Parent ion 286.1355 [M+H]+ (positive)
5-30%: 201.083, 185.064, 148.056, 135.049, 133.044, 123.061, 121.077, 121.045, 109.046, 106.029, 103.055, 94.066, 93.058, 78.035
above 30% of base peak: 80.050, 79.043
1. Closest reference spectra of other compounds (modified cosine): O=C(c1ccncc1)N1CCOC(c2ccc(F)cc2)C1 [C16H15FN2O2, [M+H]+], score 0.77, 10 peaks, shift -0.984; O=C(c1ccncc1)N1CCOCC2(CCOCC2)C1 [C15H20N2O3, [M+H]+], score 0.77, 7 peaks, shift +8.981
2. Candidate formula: C16H16FN3O
3. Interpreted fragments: 201.083 C12H10FN2+; 148.056 C9H7FN+; 135.049 C8H6FN+; 133.044 C9H6F+; 123.061 C8H8F+; 121.045 C8H6F+; 109.046 C7H6F+; 106.029 C6H4NO+
4. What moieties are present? amide, secondary amine, benzene ring, pyridine, piperazine, aryl fluoride
5. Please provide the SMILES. O=C(c1ccncc1)N1CCNCC1c1cccc(F)c1
6. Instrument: Bruker timsTOF Pro 2
7. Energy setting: 60 eV
8. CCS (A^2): 170.5
